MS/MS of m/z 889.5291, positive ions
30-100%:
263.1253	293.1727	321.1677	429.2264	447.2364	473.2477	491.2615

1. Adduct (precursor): [M+Na]+
2. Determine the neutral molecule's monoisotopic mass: 866.5392
3. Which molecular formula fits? C47H78O14
4. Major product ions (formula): 447.2364 C23H36NaO7+; 321.1677 C16H26NaO5+; 293.1727 C15H26NaO4+
5. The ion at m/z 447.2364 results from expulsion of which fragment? C24H42O7
6. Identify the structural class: Lipids and lipid-like molecules > Fatty Acyls > Fatty acids and conjugates
7. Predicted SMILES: COC1CCC(OC2CC(C3(C)CCC4(CC(O)C(C)C(C(C)C=C(C)C(=O)C(C)CC(C)C(=O)O)O4)O3)OC3(OC(C4OC(O)(CO)C(C)CC4C)CC3C)C2C)OC1C
8. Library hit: Dianemycin
9. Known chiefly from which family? Streptomycetaceae
10. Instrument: Orbitrap ID-X
11. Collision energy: 45% (normalized)
